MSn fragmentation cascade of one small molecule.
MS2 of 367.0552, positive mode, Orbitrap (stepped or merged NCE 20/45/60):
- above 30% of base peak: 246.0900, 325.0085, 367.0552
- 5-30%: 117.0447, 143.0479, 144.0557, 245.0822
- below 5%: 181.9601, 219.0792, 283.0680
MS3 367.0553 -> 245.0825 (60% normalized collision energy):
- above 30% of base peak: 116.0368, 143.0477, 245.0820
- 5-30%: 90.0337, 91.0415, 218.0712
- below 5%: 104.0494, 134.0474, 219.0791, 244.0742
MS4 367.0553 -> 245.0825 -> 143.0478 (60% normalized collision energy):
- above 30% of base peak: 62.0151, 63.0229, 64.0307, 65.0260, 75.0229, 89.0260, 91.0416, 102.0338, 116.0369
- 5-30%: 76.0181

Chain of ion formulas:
C18H16BrN4+ -(C3H7Br)-> C15H9N4+
adduct	[M+H]+
formula	C18H15BrN4
smiles	CCCn1c(-c2ccc(Br)cc2)nc2nc3ccccc3nc21
